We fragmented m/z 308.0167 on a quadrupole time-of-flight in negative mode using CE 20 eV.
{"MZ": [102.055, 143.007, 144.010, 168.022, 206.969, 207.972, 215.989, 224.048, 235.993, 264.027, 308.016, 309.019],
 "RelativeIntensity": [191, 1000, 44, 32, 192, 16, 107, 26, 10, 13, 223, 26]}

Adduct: [M-H]-
Candidate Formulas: C11H13ClFNO4S (+0.6 ppm), C10H13FNO5PS (+1.2 ppm), C8H11ClF3NO6 (+4.1 ppm); 72 CHNOPSFCl formulas within 10 ppm
Formula: C11H13ClFNO4S
Fragments: 206.969 C7H5ClFO2S-; 143.007 C7H5ClF-; 102.055 C4H8NO2-
Rdbe: 5
Smiles: c1ccc(F)c(CS(=O)(=O)N(C)C(C)C(=O)O)c1Cl
Name: 2-[N-methyl(2-chloro-6-fluorophenyl)methanesulfonamido]propanoic acid
